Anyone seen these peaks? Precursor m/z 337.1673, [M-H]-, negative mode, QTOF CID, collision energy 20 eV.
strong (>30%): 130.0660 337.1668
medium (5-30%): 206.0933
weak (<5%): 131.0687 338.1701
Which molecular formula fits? C19H22N4O2. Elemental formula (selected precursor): C19H21N4O2-. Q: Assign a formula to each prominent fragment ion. 206.0933 C10H12N3O2-; 130.0660 C9H8N-. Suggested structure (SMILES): N#CCc1ccccc1CC(=O)NC1CC(Cn2ccnc2)CC1O. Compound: rac-2-[2-(cyanomethyl)phenyl]-N-[(1R,2R)-2-hydroxy-4-[(1H-imidazol-1-yl)methyl]cyclopentyl]acetamide.
